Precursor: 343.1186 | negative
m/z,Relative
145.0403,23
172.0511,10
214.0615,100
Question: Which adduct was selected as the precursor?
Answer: [M-H]-
Question: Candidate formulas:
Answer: C10H22F2N6OS2 (-1.7 ppm), C13H21N4O5P (+2.7 ppm), C12H17F5N4O2 (-3.7 ppm), C20H16N4O2 (-4.2 ppm); 39 CHNOPSFCl formulas within 5 ppm
Question: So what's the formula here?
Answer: C20H16N4O2
Question: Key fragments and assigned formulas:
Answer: 214.0615 C11H8N3O2-, 172.0511 C9H6N3O-, 145.0403 C8H5N2O-
Question: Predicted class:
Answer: Diazanaphthalenes / Benzodiazines
Question: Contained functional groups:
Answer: lactam, benzene ring, indole, pyrimidine
Question: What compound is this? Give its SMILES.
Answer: O=C1NCc2nc3ccccc3c(=O)n2C1Cc1c[nH]c2ccccc12
Question: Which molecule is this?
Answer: Glyantrypine
Question: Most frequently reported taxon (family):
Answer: Trichocomaceae
Question: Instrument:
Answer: Orbitrap ID-X
Question: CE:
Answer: merged NCE 20/30/60
